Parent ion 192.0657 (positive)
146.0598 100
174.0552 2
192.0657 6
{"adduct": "[M+H]+", "neutral_mass": "191.0582", "formula": "C10H9NO3", "groups": "carboxylic acid, lactam, benzene ring", "smiles": "O=C(O)CN1Cc2ccccc2C1=O", "instrument": "Orbitrap ID-X", "collision_energy": "20% (normalized)"}
